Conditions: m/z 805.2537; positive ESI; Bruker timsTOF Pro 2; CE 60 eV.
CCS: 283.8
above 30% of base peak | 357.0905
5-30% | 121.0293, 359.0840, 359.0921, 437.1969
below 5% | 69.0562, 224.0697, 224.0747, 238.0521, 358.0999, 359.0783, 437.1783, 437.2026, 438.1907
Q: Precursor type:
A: [2M+H]+
Q: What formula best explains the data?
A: C20H22N2O5S
Q: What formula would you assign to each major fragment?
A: 357.0905 C18H17N2O4S+; 238.0521 C11H12NO3S+; 121.0293 C7H5O2+
Q: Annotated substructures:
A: ester, amide, sulfonamide, benzene ring, pyrrolidine
Q: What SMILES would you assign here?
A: CCOC(=O)c1ccc(NC(=O)c2cccc(S(=O)(=O)N3CCCC3)c2)cc1
Q: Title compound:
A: ethyl 4-[3-(pyrrolidine-1-sulfonyl)benzamido]benzoate
